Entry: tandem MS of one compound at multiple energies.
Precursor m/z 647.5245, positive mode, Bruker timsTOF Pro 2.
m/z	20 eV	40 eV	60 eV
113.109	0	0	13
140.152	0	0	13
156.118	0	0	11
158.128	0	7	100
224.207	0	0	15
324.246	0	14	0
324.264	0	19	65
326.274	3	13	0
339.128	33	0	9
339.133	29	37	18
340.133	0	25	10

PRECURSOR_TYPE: [2M+H]+. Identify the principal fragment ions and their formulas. 324.264 C18H34N3O2+, 158.128 C7H16N3O+, 113.109 C6H13N2+. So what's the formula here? C18H33N3O2. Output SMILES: CC(C)(C)C1CCC(C(=O)N2CCCN(CC(N)=O)CC2)CC1.
